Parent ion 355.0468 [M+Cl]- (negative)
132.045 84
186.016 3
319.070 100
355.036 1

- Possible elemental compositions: C16H11F3N2O2 (+0.4 ppm), C14H8N8O2 (+1.2 ppm), C9H11F3N8S (-1.7 ppm), C12H21N2O2PS2 (-2.5 ppm), C14H16F3O3P (-4.7 ppm); 42 CHNOPSFCl formulas within 5 ppm
- Molecular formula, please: C16H11F3N2O2
- Which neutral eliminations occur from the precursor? ClH (hydrogen chloride) to 319.070
- What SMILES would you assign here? c12cc(C(=O)Nc3ccc(C(F)(F)F)cc3)oc1ccc(C)n2
- Instrument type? Orbitrap ID-X
- Energy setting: merged NCE 15/20/60
